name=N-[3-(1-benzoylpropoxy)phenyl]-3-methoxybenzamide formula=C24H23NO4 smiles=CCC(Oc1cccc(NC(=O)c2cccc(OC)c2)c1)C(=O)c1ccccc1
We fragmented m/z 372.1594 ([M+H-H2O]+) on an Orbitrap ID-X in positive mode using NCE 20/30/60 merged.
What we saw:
**+++, above 30% of base peak** 135.044 [C8H7O2+]; 125.059
**++, 5-30%** 372.159 [C24H22NO3+]; 95.049 [C6H7O+]
**+, below 5%** 92.025 [C6H4O+]
